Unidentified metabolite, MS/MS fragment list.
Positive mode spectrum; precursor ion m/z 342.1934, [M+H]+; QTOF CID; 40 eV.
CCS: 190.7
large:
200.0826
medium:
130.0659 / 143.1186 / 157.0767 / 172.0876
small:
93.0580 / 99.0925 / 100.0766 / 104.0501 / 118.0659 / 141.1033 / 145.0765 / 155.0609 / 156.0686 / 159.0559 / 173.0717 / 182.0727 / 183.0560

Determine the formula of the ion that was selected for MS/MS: C18H24N5O2+. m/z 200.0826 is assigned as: C11H10N3O+. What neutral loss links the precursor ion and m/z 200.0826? C7H14N2O. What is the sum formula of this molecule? C18H23N5O2. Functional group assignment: tertiary amine; urea; benzene ring; piperazine; morpholine; pyrazole. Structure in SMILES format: Cc1c(NC(=O)N2CCN3CCOCC3C2)cnn1-c1ccccc1. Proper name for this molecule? N-(5-methyl-1-phenyl-1H-pyrazol-4-yl)-octahydropyrazino[2,1-c][1,4]oxazine-8-carboxamide.
